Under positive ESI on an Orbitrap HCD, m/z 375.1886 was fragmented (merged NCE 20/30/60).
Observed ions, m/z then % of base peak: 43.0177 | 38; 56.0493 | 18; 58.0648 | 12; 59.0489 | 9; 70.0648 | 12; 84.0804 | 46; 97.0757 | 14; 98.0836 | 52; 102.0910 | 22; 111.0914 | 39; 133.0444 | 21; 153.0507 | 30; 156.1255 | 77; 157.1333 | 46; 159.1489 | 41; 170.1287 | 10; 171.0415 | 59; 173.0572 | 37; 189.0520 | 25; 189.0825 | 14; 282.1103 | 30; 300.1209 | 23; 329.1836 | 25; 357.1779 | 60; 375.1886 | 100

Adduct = [M+H]+
Neutral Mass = 374.1817
Precursor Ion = C18H26F3N2O3+
Fragments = 357.1779 C18H24F3N2O2+, 171.0415 C9H6F3+, 156.1255 C8H16N2O+
Formula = C18H25F3N2O3
Smiles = CC(O)CN1CCN(C(=O)C(C)(O)c2ccccc2C(F)(F)F)CC1C
